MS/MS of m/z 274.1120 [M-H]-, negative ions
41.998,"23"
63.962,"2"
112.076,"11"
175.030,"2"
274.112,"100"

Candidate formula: C12H21NO4S
Detected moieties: amide; sulfonamide
Annotated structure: O=C(NS(=O)(=O)CC1CCCCO1)C1CCCC1
MS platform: Orbitrap ID-X
Energy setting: stepped or merged NCE 20/45/60
